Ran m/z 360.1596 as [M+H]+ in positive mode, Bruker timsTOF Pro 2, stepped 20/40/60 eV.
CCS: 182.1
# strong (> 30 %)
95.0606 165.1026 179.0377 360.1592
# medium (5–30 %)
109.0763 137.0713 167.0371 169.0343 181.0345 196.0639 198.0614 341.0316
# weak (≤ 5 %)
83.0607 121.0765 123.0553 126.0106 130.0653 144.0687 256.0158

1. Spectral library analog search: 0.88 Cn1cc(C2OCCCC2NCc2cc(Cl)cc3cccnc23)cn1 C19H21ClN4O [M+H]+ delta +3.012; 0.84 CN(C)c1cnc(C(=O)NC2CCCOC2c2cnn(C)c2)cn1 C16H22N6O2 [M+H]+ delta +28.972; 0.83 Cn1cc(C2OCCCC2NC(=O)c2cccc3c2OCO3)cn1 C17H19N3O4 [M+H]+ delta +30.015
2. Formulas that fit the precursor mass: C15H22F5NO3 (+0.9 ppm), C18H22ClN5O (+2.9 ppm), C15H22FN3O6 (+8.5 ppm); 67 CHNOPSFCl formulas within 10 ppm
3. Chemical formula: C18H22ClN5O
4. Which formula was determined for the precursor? C18H23ClN5O+
5. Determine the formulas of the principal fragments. 179.0377 C9H8ClN2+; 165.1026 C9H13N2O+; 95.0606 C5H7N2+
6. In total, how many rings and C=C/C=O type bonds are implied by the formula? 10
7. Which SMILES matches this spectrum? Cn1cc(C2OCCCC2NCc2nc3cc(Cl)ccc3n2C)cn1
